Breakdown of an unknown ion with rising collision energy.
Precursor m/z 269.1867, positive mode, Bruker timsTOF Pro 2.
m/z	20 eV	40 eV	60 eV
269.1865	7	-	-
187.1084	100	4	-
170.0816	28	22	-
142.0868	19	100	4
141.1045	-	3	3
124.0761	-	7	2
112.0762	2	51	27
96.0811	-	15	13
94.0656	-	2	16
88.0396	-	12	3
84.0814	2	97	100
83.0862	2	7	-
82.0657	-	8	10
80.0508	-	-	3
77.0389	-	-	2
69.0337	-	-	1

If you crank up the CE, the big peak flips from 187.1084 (C8H15N2O3+) to 84.0814 (C5H10N+).
- Which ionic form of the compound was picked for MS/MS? [M+H]+
- Formula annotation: C14H24N2O3
- Structure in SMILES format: NC(=O)C1CCN(C(=O)COC2CCCCC2)CC1
